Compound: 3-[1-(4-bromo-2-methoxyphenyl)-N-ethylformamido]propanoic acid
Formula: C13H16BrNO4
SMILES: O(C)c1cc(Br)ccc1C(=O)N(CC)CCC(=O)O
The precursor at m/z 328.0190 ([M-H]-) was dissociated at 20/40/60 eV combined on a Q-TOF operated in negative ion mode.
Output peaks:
78.919	999	Br-
124.007	45
151.999	53
241.983	184	C9H9BrNO2-
255.997	532	C10H11BrNO2-
328.020	82	C13H15BrNO4-
CCS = 178.8
